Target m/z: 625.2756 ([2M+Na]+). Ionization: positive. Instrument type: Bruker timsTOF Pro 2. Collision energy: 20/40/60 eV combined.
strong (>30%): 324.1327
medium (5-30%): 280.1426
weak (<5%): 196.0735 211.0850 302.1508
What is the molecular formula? C16H19N3O3
Precursor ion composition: C32H38N6NaO6+
Assigned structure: CCCc1nn(C2CCN(c3ccc(C)cc3)C2=O)c(=O)o1
